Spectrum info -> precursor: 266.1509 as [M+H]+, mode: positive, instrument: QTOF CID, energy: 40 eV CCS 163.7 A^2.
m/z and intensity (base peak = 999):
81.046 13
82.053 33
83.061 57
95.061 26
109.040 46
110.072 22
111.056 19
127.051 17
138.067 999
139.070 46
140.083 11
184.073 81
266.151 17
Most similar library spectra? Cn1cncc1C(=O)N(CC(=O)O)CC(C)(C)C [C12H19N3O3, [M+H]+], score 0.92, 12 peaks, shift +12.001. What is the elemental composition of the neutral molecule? C13H19N3O3. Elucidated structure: Cn1cncc1C(=O)N(CC(=O)O)C1CCCCC1.
